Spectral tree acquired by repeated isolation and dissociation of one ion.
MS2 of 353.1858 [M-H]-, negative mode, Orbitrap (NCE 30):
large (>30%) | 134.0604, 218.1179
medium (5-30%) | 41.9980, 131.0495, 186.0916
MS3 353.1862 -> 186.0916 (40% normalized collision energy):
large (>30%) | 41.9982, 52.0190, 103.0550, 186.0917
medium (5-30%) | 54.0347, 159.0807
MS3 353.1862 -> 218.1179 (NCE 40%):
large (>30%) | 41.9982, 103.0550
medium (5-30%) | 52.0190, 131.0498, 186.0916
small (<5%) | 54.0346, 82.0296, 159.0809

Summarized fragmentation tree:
C21H25N2O3- -(C9H13NO2)-> C12H12NO-
C21H25N2O3- -(C8H9NO)-> C13H16NO2-
Formula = C21H26N2O3
Smiles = COCCCNC(=O)C(Cc1ccccc1)NC(=O)c1ccc(C)cc1
